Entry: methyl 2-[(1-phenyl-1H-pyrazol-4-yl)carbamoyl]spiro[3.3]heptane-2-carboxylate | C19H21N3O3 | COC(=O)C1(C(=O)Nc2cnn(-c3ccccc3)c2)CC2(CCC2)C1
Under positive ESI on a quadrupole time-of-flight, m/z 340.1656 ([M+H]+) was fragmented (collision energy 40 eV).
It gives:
186.067,100 [C10H8N3O+]  93.071,31 [C7H9+]  91.055,13 [C7H7+]  77.040,10 [C6H5+]  143.061,9 [C9H7N2+]  121.066,6 [C8H9O+]  158.070,5 [C9H8N3+]  168.056,4 [C10H6N3+]  131.061,3  113.024,3 [C5H5O3+]  272.104,2 [C14H14N3O3+]
CCS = 190.7
